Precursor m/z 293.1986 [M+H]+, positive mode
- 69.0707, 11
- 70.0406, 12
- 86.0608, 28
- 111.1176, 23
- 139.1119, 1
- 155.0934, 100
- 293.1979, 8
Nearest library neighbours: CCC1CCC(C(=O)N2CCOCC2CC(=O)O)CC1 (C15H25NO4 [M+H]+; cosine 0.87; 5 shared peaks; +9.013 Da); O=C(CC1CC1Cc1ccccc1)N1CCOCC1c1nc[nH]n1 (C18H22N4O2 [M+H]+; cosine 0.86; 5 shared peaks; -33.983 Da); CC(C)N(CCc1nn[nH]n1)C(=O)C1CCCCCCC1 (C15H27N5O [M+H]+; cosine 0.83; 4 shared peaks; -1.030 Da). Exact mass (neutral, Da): 292.1899. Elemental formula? C15H24N4O2. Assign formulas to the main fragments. 155.0934 C6H11N4O+, 111.1176 C8H15+, 86.0608 C4H8NO+, 70.0406 C2H4N3+, 69.0707 C5H9+. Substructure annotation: amide, morpholine, long alkyl chain. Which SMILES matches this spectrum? O=C(C1CCCCCCC1)N1CCOCC1c1nc[nH]n1. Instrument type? Bruker timsTOF Pro 2. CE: stepped 20/40/60 eV.
